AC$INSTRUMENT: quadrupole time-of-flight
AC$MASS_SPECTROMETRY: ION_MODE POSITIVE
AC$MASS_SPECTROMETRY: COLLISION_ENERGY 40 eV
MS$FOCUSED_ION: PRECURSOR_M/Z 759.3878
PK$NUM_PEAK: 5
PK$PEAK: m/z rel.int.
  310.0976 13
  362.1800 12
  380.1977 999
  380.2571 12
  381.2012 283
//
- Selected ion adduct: [2M+H]+
- Calculate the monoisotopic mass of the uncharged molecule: 379.1896
- Elemental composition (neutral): C22H25N3O3
- SMILES: C1C(=O)N(c2c(C)cc(C)cc2C)CC1C(=O)Nc1cnc2c(c1)COCC2
